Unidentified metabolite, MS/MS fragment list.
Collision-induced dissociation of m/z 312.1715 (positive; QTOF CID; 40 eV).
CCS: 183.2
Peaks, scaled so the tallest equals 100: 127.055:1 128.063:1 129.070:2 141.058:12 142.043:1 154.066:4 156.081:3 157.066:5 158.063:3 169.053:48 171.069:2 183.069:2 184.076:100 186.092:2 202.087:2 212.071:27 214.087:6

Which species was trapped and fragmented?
[M+H]+
What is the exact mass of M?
311.1634
PRECURSOR_FORMULA:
C18H22N3O2+
Write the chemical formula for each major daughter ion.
214.087 C13H12NO2+, 212.071 C13H10NO2+, 184.076 C12H10NO+, 169.053 C11H7NO+, 141.058 C10H7N+
What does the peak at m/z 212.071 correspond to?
C13H10NO2+
What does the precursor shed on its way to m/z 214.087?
C5H10N2
Empirical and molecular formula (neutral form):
C18H21N3O2
Total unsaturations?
10
Which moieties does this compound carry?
amide, methoxy, primary amine, benzene ring, pyridine, pyrrolidine
Q: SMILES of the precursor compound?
COc1ccc(-c2cncc(C(=O)N3CCC(CN)C3)c2)cc1
